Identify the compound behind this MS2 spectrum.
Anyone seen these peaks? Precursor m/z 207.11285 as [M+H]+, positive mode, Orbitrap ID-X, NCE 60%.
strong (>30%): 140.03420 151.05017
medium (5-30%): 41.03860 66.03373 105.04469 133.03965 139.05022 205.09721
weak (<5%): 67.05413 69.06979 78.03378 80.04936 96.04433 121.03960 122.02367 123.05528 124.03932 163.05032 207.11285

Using [M+H]+, the arithmetic 207.11285 - 1.0073 gives 206.1056 Da for M.
2 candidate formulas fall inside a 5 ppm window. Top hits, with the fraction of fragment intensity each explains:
C11H14N2O2 +0.2 ppm, 80%
C6H15ClN6 +4.4 ppm, 5%
The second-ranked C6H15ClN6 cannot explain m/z 96.04433, whereas C11H14N2O2 assigns it as C5H6NO+.
Chosen: C11H14N2O2. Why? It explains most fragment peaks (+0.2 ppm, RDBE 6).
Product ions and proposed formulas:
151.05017 C7H7N2O2+, loss of C4H8
139.05022 C6H7N2O2+, loss of C5H8
133.03965 C7H5N2O+, loss of C4H10O
124.03932 C6H6NO2+, loss of C5H9N
105.04469 C6H5N2+, loss of C5H10O2
66.03373 C4H4N+, loss of C7H11NO2
41.03860 C3H5+, loss of C8H10N2O2
Rough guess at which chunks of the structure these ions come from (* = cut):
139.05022 *N(*)c1cc(C(=O)O)ccn1
124.03932 *c1cc(C(=O)O)ccn1
66.03373 *C1CCN(*)C1
The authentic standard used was 2-(3-methylpyrrolidin-1-yl)pyridine-4-carboxylic acid, C11H14N2O2, SMILES c1(N2CCC(C)C2)cc(C(=O)O)ccn1.
Stereochemistry: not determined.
